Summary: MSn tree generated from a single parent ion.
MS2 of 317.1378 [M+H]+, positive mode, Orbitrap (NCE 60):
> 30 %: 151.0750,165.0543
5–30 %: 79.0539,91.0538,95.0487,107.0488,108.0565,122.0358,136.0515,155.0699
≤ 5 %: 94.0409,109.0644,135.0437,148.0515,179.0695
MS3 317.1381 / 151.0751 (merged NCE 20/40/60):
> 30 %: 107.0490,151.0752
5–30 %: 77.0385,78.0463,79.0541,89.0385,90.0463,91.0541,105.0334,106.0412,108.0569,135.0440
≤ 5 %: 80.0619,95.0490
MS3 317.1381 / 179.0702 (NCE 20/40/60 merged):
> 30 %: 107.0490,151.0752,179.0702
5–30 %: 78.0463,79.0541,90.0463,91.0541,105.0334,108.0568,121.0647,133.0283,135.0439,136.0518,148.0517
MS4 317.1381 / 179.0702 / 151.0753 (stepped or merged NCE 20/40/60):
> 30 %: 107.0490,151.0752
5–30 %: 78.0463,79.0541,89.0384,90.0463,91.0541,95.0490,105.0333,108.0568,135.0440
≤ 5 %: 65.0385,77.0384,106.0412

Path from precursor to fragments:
C18H21O5+, minus C9H10O3 gives C9H11O2+
C18H21O5+, minus C8H10O2 gives C10H11O3+, minus CO gives C9H11O2+
{"formula": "C18H20O5", "smiles": "COc1ccc(CC(=O)c2ccc(OC)c(OC)c2)cc1OC"}
